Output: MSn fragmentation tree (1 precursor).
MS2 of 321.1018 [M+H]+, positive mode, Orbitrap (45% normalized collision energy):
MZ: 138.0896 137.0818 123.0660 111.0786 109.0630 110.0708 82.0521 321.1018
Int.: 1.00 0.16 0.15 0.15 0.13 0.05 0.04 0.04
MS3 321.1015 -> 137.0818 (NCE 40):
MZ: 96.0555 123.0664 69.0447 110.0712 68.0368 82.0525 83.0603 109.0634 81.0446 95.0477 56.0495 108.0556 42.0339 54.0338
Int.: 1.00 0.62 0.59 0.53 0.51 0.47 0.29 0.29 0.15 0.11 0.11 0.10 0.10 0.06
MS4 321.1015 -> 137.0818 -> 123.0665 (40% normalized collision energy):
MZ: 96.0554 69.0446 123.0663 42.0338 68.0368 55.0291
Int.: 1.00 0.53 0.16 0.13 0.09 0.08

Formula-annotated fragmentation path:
C14H17N4O3S+ -(C8H8O3S)-> C6H9N4+ -(CH2)-> C5H7N4+
formula: C14H16N4O3S
name: N-[2-(dimethylamino)pyrimidin-5-yl]-2,3-dihydro-1-benzofuran-5-sulfonamide
smiles: CN(C)c1ncc(NS(=O)(=O)c2ccc3c(c2)CCO3)cn1
